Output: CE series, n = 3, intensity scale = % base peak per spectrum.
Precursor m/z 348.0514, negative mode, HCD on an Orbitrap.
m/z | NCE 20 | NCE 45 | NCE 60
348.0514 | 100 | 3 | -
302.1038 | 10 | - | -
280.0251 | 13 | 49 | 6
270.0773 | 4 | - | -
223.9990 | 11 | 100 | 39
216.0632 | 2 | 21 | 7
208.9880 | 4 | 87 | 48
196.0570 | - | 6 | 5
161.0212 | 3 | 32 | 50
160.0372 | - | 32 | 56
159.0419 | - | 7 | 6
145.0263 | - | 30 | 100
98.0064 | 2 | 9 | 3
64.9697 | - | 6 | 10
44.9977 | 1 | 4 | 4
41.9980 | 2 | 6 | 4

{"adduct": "[M-H]-", "fragments": "64.9697 HO2S-", "formula": "C14H14F3NO4S", "smiles": "c1(C(C)(O)CNS(=O)(=O)c2ccc(C(F)(F)F)cc2)ccco1"}
